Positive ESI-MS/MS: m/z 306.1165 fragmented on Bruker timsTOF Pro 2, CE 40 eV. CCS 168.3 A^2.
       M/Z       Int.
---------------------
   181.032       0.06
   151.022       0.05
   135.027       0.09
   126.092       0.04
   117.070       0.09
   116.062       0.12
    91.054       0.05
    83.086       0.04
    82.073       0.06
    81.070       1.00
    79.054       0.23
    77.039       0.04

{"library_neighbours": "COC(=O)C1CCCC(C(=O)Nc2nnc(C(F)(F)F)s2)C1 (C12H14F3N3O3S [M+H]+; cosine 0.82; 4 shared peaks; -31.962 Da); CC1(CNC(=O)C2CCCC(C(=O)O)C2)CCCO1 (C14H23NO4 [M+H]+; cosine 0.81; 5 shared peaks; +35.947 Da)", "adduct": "[M+H]+", "candidate_formulas": "C16H17ClFN3 (-0.9 ppm), C10H18F3NO6 (+2.0 ppm), C16H19NO3S (+2.2 ppm), C9H16FN7O2S (+7.2 ppm); 37 CHNOPSFCl formulas within 10 ppm", "formula": "C16H19NO3S", "smiles": "O=C(NC1CCS(=O)(=O)c2ccccc21)C1CC=CCC1"}
